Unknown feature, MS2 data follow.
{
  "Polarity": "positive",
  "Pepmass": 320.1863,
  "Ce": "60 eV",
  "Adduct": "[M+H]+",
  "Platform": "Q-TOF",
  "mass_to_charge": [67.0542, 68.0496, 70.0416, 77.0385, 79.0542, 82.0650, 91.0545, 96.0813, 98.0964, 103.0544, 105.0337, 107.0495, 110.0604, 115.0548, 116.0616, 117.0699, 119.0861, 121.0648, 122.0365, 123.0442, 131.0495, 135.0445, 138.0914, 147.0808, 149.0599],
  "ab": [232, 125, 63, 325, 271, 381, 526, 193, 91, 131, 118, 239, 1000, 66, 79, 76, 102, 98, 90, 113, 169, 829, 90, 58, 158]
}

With [M+H]+ as the ion type, we get M = 320.1863 - 1.0073 = 319.1790.
10 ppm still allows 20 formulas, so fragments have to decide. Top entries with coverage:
C11H25N7O2S -0.1 ppm, 70%
C18H25NO4 +2.1 ppm, 100%
C16H22FN5O -5.7 ppm, 79%
C11H22FN7O3 +6.9 ppm, 71%
C13H23F2N5O2 -9.3 ppm, 71%
Fragments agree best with C18H25NO4, which has 7 rings plus double bonds and a +2.1 ppm error.
Assign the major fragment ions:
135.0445 C8H7O2+, loss of C10H19NO2
110.0604 C6H8NO+, loss of C12H18O3
107.0495 C7H7O+, loss of C11H19NO3
91.0545 C7H7+, loss of C11H19NO4; benzyl/tropylium
82.0650 C5H8N+, loss of C13H18O4
79.0542 C6H7+, loss of C12H19NO4
77.0385 C6H5+, loss of C12H21NO4; phenyl
Parts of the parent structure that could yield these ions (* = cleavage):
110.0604 *C(=O)N(C)CC1(*)CC1
82.0650 *N(C)CC1(*)CC1
All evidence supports C18H25NO4 with the connectivity O=C(COc1cccc2c1OC(C)(C)C2)N(C)CC1(CO)CC1.
